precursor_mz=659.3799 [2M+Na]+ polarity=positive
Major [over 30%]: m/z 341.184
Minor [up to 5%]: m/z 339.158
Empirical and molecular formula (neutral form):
C18H26N2O3
Main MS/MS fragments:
341.184 C18H26N2NaO3+
Instrument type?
Bruker timsTOF Pro 2
Which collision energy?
stepped 20/40/60 eV
Collision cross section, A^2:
257.9
